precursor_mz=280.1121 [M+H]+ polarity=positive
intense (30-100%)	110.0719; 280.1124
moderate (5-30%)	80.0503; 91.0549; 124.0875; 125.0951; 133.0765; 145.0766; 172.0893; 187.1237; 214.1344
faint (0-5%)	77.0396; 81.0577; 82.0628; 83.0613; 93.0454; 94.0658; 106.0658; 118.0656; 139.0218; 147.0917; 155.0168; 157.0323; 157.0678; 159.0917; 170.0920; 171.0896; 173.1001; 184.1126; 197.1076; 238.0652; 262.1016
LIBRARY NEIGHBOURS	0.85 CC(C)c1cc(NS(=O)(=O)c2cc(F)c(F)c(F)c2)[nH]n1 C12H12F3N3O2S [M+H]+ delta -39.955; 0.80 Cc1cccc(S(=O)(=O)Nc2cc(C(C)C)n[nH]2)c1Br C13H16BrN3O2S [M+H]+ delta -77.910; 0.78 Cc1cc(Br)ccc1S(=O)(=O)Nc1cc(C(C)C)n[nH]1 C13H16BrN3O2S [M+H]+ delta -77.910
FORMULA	C13H17N3O2S
DIAGNOSTIC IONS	77.0396 = phenyl
SMILES	Cc1ccc(S(=O)(=O)Nc2cc(C(C)C)n[nH]2)cc1
NAME	4-methyl-N-[3-(propan-2-yl)-1H-pyrazol-5-yl]benzene-1-sulfonamide
INSTRUMENT	Bruker timsTOF Pro 2
COLLISION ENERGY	20/40/60 eV combined
CCS	168.4
